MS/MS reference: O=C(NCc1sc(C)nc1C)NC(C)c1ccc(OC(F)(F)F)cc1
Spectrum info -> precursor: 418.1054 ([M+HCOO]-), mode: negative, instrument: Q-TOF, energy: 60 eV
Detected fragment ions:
m/z & Abundance (%) & assignment \\
70.9957 & 20 &  \\
74.0057 & 9 &  \\
84.9901 & 100 & CF3O- \\
100.0218 & 14 &  \\
112.0240 & 18 &  \\
126.0028 & 14 &  \\
161.0219 & 22 & C7H4F3O- \\
